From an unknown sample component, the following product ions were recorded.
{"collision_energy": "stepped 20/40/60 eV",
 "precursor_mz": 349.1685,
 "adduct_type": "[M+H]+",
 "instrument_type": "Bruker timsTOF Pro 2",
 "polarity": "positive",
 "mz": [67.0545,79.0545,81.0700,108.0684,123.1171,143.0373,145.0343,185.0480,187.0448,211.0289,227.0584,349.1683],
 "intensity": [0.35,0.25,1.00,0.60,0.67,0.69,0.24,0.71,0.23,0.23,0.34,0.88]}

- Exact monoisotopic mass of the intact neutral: 348.1605
- Any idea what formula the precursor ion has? C19H26ClN2O2+
- Fragment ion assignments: 227.0584 C10H12ClN2O2+, 185.0480 C8H10ClN2O+, 143.0373 C6H8ClN2+, 123.1171 C9H15+, 81.0700 C6H9+, 79.0545 C6H7+, 67.0545 C5H7+
- Fragment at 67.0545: C5H7+
- Neutral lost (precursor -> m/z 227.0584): C9H14
- Molecular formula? C19H25ClN2O2
- How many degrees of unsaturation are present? 8
- Substructure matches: amide, benzene ring, aryl chloride
- Structure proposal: CC(=O)Nc1cc(NC(=O)CC(C2CCC2)C2CCC2)ccc1Cl
